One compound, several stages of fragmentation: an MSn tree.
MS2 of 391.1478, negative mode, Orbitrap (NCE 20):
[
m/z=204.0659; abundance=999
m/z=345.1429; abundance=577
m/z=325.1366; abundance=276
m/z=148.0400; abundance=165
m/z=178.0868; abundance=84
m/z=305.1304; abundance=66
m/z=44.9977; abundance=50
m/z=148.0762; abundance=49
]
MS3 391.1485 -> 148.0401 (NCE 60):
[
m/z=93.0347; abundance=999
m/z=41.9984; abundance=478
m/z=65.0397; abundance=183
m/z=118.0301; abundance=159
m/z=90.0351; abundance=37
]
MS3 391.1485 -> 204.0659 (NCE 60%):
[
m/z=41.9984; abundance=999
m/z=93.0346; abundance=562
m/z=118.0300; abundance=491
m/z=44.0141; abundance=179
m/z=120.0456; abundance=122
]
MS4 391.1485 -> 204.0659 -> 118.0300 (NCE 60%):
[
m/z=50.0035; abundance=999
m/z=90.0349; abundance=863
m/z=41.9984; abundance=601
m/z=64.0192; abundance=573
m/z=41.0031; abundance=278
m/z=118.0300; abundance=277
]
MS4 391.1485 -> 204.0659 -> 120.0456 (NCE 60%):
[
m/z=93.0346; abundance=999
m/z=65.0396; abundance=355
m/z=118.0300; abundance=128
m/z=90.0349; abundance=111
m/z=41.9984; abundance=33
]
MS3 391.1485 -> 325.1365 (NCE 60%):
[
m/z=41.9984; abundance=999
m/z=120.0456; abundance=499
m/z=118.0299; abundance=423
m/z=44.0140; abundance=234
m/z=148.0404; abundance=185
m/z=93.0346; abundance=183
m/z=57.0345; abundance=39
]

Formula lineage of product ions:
C17H22F3N2O5- -(C9H16F3NO3)-> C8H6NO2-
C17H22F3N2O5- -(C6H12F3NO2)-> C11H10NO3- -(C4H6O2)-> C7H4NO-
C17H22F3N2O5- -(C6H12F3NO2)-> C11H10NO3- -(C4H4O2)-> C7H6NO-
C17H22F3N2O5- -(CH3FO2)-> C16H19F2N2O3-
{"adduct": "[M+HCOO]-", "formula": "C16H21F3N2O3", "smiles": "CC(C)C(NC(=O)NC1c2ccccc2OCC1CO)C(F)(F)F"}
